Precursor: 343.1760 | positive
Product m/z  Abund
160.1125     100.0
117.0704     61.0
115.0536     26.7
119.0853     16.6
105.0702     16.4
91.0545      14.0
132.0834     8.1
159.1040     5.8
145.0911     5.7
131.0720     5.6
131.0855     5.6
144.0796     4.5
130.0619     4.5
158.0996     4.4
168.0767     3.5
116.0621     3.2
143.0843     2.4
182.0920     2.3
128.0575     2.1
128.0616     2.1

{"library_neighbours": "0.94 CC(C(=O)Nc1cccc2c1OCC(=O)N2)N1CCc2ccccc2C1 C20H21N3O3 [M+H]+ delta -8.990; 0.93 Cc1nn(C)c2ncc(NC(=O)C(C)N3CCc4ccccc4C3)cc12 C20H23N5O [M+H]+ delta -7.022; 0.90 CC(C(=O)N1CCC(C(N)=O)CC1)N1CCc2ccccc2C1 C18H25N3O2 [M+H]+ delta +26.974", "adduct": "[M+H]+", "candidate_formulas": "C18H22N4O3 (-1.4 ppm), C12H23N8O2P (+1.7 ppm), C11H28ClN6O2P (-3.7 ppm), C11H27N4O6P (+5.6 ppm), C12H28FN4O2PS (+9.5 ppm); 49 CHNOPSFCl formulas within 10 ppm", "formula": "C18H22N4O3", "fragments": "160.1125 C11H14N+, 119.0853 C9H11+, 117.0704 C9H9+, 115.0536 C9H7+, 105.0702 C8H9+", "diagnostic_ions": "91.0545 = benzyl/tropylium", "smiles": "C1CN(C(C)C(=O)N2CCC3(C2)NC(=O)NC3=O)Cc2ccccc21", "instrument": "Bruker timsTOF Pro 2", "collision_energy": "60 eV", "ccs": "181.9"}
